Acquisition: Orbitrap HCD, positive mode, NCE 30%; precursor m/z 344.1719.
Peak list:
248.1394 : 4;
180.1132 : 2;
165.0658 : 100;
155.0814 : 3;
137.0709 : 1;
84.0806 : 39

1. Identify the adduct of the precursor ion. [M+H]+
2. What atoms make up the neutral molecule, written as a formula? C17H21N5O3
3. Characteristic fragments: 84.0806 = tetrahydropyridinium (piperidine type)
4. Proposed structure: Cc1ncn(CC(=O)N2CCCC(Oc3ncccn3)C2)c(=O)c1C
